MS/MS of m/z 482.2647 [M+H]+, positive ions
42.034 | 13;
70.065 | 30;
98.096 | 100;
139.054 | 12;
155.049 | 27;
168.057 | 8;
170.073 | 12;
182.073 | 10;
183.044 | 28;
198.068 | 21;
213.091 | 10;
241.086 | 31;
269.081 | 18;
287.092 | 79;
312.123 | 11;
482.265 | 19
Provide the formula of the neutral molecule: C27H35N3O5. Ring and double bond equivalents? 12. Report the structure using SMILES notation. CCC(=O)N1CCOc2c(cc(-c3cc(OC)cc(OC)c3)cc2C(=O)NC2CCCN(C)C2)C1. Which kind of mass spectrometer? Orbitrap ID-X, MSn scans merged into one pseudo-MS2. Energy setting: stepped or merged NCE 20/40/45/60.
